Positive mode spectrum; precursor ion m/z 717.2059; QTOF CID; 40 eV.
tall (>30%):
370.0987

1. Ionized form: [2M+Na]+
2. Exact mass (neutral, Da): 347.1081
3. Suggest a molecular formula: C17H15F2N3O3
4. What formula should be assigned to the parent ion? C34H30F4N6NaO6+
5. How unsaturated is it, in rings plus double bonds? 11
